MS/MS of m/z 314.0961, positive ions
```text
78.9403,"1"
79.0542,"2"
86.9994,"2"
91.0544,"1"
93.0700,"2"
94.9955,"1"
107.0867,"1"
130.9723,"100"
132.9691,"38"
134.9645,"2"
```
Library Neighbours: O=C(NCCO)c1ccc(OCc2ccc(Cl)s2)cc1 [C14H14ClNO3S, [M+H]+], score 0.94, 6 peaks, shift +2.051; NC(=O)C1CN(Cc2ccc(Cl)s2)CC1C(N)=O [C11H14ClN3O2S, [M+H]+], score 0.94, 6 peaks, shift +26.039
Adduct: [M+H]+
Candidate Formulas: C14H17FNO4P (+2.9 ppm), C15H20ClNO2S (-4.8 ppm), C8H14ClF2N7O2 (+7.2 ppm); 51 CHNOPSFCl formulas within 10 ppm
Formula: C15H20ClNO2S
Smiles: CN(Cc1ccc(Cl)s1)C(=O)CC1CC(O)C12CCC2
Instrument: Bruker timsTOF Pro 2
Collision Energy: 40 eV
Ccs: 172.2
